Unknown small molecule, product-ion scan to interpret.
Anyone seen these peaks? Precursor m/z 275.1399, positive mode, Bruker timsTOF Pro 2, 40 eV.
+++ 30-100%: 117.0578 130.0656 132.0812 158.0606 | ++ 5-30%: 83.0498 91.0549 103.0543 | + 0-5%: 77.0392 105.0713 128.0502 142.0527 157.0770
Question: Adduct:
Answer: [M+H]+
Question: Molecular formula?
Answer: C15H18N2O3
Question: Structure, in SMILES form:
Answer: Cn1ccc2c(C(=O)NC3CC(O)C(O)C3)cccc21
Question: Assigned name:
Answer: N-[(1R,3R,4S)-3,4-dihydroxycyclopentyl]-1-methyl-1H-indole-4-carboxamide
